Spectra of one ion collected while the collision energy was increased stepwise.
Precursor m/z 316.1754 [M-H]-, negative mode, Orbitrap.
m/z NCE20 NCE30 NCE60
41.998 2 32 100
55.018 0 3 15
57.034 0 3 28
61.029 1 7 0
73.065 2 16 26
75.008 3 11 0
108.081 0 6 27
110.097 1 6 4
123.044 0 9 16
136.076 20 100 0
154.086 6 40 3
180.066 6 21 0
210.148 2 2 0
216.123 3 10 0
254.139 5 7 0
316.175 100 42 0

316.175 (C15H26NO6-) is most intense at low collision energy but is overtaken by 41.998 (CNO-) at high collision energy.
fragments: 180.066 C9H10NO3-, 154.086 C8H12NO2-, 136.076 C8H10NO-, 123.044 C7H7O2-, 108.081 C7H10N-, 73.065 C4H9O-, 57.034 C3H5O-, 55.018 C3H3O-
formula: C15H27NO6
smiles: CC(C(=O)O)C(OCOC)C1CCCN1C(=O)OC(C)(C)C
name: Monomethyl auristatin E intermediate-2
